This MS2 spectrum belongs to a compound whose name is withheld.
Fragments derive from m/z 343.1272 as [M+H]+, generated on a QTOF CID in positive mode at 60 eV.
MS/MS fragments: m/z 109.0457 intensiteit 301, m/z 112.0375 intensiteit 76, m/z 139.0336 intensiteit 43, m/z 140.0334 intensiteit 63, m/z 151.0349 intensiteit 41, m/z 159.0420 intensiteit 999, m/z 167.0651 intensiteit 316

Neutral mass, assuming [M+H]+: 343.1272 - 1.0073 = 342.1199 Da.
Formula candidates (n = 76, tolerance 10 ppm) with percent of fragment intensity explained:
C11H15FN8O4 -0.3 ppm, 100%
C9H17F3N8OS +0.3 ppm, 98%
C16H17F3N2O3 +2.3 ppm, 100%
C14H19F5N2S +3.0 ppm, 98%
C12H16F2N8S +3.7 ppm, 100%
Both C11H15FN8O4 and C16H17F3N2O3 rationalize the MS/MS pattern to the same extent, and the correct formula is C16H17F3N2O3 (+2.3 ppm, RDBE 8).
Here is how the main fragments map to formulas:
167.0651 C10H9F2+, loss of C6H9FN2O3
151.0349 C9H5F2+, loss of C7H13FN2O3
140.0334 C6H6NO3+, loss of C10H12F3N
Here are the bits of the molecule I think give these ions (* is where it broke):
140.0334 *C(=O)CC1CC(=O)NC1=O
Correct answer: c1ccc(C(C)(C)NC(=O)CC2CC(=O)NC2=O)cc1C(F)(F)F with formula C16H17F3N2O3
